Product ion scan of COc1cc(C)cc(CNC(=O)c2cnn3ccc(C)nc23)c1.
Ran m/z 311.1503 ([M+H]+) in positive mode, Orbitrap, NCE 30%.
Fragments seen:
{"data": [[135.0803, 63], [160.0504, 96], [178.0611, 100]]}
